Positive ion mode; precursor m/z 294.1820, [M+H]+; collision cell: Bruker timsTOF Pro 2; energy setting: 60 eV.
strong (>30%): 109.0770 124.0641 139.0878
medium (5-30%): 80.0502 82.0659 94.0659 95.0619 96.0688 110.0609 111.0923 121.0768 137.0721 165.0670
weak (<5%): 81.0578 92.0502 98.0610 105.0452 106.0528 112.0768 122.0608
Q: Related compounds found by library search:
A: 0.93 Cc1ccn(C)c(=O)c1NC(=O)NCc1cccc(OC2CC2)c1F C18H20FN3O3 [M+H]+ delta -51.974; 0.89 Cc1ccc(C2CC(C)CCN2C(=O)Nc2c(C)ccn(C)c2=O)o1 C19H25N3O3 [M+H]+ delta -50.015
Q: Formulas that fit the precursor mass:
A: C12H24FN3O4 (-1.2 ppm), C15H23N3O3 (+2.7 ppm), C13H25F2N3S (+3.4 ppm), C10H24ClN7O (+5.6 ppm), C12H27N3O3S (-8.8 ppm); 14 CHNOPSFCl formulas within 10 ppm
Q: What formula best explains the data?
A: C15H23N3O3
Q: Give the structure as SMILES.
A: CCC(NC(=O)Nc1c(C)ccn(C)c1=O)C1CCCO1
